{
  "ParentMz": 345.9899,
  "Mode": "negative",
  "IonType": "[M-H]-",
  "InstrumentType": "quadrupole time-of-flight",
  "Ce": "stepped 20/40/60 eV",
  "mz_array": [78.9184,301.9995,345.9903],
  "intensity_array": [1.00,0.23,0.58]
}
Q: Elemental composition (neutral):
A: C13H12BrF2NO3
Q: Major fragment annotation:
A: 301.9995 C12H11BrF2NO-; 78.9184 Br-
Q: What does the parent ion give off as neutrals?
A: CO2 (carbon dioxide) to 301.9995
Q: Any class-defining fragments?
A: 78.9184 = bromide
Q: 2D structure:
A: CC1(CNC(=O)c2cc(Br)cc(C(=O)O)c2)CC1(F)F
